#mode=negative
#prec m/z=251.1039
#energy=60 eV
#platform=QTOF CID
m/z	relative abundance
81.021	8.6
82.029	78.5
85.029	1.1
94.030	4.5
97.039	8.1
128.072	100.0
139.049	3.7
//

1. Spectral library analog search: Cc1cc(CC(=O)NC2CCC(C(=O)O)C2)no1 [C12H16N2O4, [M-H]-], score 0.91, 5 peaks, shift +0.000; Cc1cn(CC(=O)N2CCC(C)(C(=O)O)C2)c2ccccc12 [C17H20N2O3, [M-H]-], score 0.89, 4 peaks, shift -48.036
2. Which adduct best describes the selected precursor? [M-H]-
3. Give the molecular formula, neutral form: C12H16N2O4
4. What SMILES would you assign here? N1(C(=O)Cc2cc(C)on2)CCC(C)(C(=O)O)C1
